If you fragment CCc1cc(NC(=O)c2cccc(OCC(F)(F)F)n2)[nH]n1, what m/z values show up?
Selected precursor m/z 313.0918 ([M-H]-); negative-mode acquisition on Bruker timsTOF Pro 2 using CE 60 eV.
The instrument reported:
mzs: [74.004, 88.020, 108.025, 116.014, 121.029, 134.036, 136.021, 136.052]
intensities: [23, 40, 26, 67, 1000, 32, 109, 992]
Collision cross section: 173.8
